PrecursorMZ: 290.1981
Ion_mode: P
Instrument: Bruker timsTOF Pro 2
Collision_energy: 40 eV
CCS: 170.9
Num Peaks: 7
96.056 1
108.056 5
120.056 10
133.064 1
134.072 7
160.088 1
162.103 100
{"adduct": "[M+H]+", "neutral_mass": "289.1903", "precursor_ion": "C15H24N5O+", "fragments": "162.103 C9H12N3+; 134.072 C7H8N3+; 120.056 C6H6N3+; 108.056 C5H6N3+", "formula": "C15H23N5O", "smiles": "O=C(CNCC1CCCN1c1cccnn1)NCC1CC1"}
